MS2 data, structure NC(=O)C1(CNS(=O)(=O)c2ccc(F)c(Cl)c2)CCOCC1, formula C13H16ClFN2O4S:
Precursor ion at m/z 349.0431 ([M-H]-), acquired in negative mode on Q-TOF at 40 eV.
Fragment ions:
+++ (over 30%): 128.072 [C6H10NO2-], 207.965 [C6H4ClFNO2S-] | ++ (5 to 30%): 98.061 [C5H8NO-], 110.061 [C6H8NO-], 126.056 [C6H8NO2-], 128.991 [C6H3ClF-], 192.953 [C6H3ClFO2S-], 221.980 [C7H6ClFNO2S-], 236.991, 331.033 [C13H13ClFN2O3S-], 349.045 [C13H15ClFN2O4S-] | + (up to 5%): 108.045 [C6H6NO-], 144.002
Ion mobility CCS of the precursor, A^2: 174.7
